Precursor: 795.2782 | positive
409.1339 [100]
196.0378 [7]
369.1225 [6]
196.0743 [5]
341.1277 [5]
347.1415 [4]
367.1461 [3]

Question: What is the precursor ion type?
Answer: [2M+Na]+
Question: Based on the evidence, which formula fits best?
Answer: C21H20F2N2O3
Question: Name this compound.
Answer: 1-{1-[2-(difluoromethoxy)benzoyl]pyrrolidine-2-carbonyl}-2,3-dihydro-1H-indole
Question: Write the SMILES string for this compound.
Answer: O=C(C1CCCN1C(=O)c1ccccc1OC(F)F)N1CCc2ccccc21
Question: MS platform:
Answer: Bruker timsTOF Pro 2
Question: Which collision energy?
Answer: 60 eV
Question: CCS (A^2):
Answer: 254.0
